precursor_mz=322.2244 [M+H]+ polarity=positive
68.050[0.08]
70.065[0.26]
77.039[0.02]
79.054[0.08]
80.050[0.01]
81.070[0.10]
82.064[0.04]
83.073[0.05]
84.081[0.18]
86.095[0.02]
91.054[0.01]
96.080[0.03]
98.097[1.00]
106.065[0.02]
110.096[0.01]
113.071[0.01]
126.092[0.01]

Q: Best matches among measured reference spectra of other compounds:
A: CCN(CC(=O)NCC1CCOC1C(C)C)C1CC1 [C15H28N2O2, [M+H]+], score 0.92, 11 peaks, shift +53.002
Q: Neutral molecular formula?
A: C16H27N5O2
Q: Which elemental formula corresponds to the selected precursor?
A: C16H28N5O2+
Q: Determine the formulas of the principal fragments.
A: 98.097 C6H12N+, 84.081 C5H10N+, 83.073 C5H9N+, 82.064 C5H8N+, 81.070 C6H9+, 79.054 C6H7+, 70.065 C4H8N+, 68.050 C4H6N+
Q: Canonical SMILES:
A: CCN(CC(=O)NC1CCCCC1n1cc(CO)nn1)C1CC1
Q: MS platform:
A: Bruker timsTOF Pro 2
Q: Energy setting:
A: 60 eV
Q: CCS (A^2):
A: 173.2
